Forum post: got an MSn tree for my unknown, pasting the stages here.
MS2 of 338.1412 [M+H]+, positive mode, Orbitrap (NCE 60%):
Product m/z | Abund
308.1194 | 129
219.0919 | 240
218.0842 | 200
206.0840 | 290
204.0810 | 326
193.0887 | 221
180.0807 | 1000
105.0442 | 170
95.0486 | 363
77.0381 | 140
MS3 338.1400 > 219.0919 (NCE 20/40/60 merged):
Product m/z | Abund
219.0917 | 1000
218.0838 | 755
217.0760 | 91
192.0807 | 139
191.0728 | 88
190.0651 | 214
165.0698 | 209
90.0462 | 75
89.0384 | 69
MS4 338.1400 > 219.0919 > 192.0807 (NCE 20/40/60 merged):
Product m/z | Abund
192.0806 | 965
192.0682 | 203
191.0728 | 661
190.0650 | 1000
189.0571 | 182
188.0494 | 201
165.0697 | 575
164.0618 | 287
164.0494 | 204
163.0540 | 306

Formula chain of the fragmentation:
C21H16N5+ -(C6H5N3)-> C15H11N2+ -(CHN)-> C14H10N+
1. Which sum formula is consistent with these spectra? C21H15N5
2. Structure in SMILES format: c1ccc(-c2nn(-c3ccccc3)cc2-n2nnc3ccccc32)cc1
